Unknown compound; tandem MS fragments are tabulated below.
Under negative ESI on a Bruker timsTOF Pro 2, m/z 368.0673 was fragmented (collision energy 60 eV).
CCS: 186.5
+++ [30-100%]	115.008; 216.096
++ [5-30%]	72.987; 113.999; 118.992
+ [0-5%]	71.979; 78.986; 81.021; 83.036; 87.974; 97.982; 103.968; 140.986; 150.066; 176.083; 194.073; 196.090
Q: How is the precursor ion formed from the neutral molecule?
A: [M-H]-
Q: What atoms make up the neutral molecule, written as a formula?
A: C11H17F2N5O3S2
Q: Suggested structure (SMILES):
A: CS(=O)(=O)Nc1nnc(NC(=O)C2CCN(CC(F)F)CC2)s1
